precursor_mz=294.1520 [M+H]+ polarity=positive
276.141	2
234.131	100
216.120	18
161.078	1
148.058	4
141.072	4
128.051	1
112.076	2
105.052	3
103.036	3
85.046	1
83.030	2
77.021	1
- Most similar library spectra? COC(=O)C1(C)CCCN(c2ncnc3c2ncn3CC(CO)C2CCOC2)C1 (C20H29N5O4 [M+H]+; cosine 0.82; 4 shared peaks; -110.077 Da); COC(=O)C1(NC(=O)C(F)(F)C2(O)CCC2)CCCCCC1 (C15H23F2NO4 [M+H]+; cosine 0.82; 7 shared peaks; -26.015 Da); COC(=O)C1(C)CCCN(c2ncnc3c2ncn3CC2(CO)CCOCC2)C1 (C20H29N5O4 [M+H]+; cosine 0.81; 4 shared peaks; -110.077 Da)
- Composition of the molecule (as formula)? C13H21F2NO4
- Which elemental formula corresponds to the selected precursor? C13H22F2NO4+
- What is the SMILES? CCC(CC)(NC(=O)C(F)(F)C1(O)CCC1)C(=O)OC
- Annotated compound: methyl 2-[2,2-difluoro-2-(1-hydroxycyclobutyl)acetamido]-2-ethylbutanoate
- Instrument: Bruker timsTOF Pro 2
- Energy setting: stepped 20/40/60 eV
- Collision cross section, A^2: 159.7
